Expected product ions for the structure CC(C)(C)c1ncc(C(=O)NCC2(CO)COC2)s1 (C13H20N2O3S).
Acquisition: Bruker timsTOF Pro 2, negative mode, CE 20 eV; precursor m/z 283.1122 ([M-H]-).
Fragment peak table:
Intense: [142.0512 [C6H8NO3-] 283.1122 [C13H19N2O3S-]]
Moderate: [94.0311 [C5H4NO-] 112.0404 [C5H6NO2-] 140.0535 [C7H10NS-] 253.1007 [C12H17N2O2S-]]
Faint: [85.0302 [C4H5O2-]]
